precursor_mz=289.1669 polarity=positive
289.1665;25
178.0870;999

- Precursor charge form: [M+H]+
- Neutral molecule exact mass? 288.1586
- Elemental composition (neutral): C15H20N4O2
- MS2 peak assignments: 178.0870 C10H12NO2+
- m/z 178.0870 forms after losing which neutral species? C5H9N3
- Putative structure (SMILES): Cc1cccc(C(=O)NCCn2cnnc2C(C)C)c1O
- MS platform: Bruker timsTOF Pro 2
- Collision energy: 20 eV
- Collision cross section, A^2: 167.8
